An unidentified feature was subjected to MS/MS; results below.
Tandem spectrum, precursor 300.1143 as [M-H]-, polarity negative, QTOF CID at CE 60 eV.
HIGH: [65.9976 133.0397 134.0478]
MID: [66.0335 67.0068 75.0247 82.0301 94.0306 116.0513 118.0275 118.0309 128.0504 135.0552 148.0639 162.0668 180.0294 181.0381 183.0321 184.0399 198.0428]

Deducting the [M-H]- adduct from the precursor gives 300.1143 + 1.0073 = 301.1216 Da.
Within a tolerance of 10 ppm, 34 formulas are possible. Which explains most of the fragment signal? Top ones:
C11H17ClFN7 -0.7 ppm, 92%
C16H16FN3O2 -3.6 ppm, 96%
C12H20N3O4P +8.1 ppm, 93%
C11H16FN5O4 +9.8 ppm, 93%
Most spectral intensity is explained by C16H16FN3O2; it sits at -3.6 ppm with RDBE 10.
The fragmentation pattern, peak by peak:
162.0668 C8H8N3O-, loss of C8H7FO
135.0552 C7H7N2O-, loss of C9H8FNO
134.0478 C7H6N2O-, loss of C9H9FNO
133.0397 C7H5N2O-, loss of C9H10FNO
128.0504 C9H6N-, loss of C7H9FN2O2
118.0275 C7H4NO-, loss of C9H11FN2O
Assign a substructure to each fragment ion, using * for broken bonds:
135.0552 *c1cc(=O)[nH]c(C2CC2)n1
134.0478 *c1cc(=O)[nH]c(C2CC2)n1
133.0397 *c1cc(=O)[nH]c(C2CC2)n1
On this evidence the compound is 2-cyclopropyl-N-[(2-fluorophenyl)methyl]-N-methyl-6-oxo-1,6-dihydropyrimidine-4-carboxamide (C16H16FN3O2), SMILES CN(Cc1ccccc1F)C(=O)c1cc(=O)[nH]c(C2CC2)n1.
